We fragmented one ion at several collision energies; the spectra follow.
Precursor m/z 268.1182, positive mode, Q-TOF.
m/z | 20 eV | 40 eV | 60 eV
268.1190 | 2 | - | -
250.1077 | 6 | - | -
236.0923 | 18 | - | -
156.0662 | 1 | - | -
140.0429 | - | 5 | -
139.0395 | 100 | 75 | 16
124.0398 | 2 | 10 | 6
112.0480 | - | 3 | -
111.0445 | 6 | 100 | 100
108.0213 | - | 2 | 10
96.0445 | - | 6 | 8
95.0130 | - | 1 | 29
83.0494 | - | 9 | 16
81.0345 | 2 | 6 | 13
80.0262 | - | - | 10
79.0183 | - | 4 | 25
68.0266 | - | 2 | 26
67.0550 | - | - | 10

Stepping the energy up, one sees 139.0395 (C7H7O3+) lose its lead to 111.0445 (C6H7O2+).
ADDUCT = [M+H]+
FRAGMENTS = 236.0923 C12H14NO4+, 139.0395 C7H7O3+, 111.0445 C6H7O2+, 108.0213 C6H4O2+, 95.0130 C5H3O2+, 83.0494 C5H7O+, 81.0345 C5H5O+, 79.0183 C5H3O+
FORMULA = C13H17NO5
SMILES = C1(C(=O)O)CCC(NC(=O)c2ccc(COC)o2)C1
